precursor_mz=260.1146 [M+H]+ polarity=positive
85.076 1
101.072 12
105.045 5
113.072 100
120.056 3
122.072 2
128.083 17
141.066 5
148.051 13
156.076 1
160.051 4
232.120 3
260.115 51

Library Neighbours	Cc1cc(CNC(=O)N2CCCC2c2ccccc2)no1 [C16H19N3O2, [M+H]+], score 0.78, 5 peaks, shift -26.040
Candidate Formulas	C12H13N5O2 (+1.5 ppm), C7H13F4N5O (+6.6 ppm), C9H19F2NO3S (+7.5 ppm); 16 CHNOPSFCl formulas within 10 ppm
Formula	C12H13N5O2
Smiles	O=C1NCCCN1Cc1nc(-c2ccccn2)no1
Instrument	Bruker timsTOF Pro 2
Collision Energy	20 eV
Ccs	159.1
